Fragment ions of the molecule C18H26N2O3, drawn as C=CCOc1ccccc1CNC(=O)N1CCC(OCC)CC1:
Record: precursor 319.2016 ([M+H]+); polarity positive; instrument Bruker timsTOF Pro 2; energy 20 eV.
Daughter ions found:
<mz>84.0814 91.0550 119.0862 128.0714 130.1229 147.0811 156.1026 173.1290 319.2027</mz>
<intensity>86 367 150 70 115 1000 268 50 114</intensity>
<ann>"C5H10N+" "C7H7+" "C9H11+" "C6H10NO2+" "C7H16NO+" "C10H11O+" "C8H14NO2+" "C8H17N2O2+" "C18H27N2O3+"</ann>
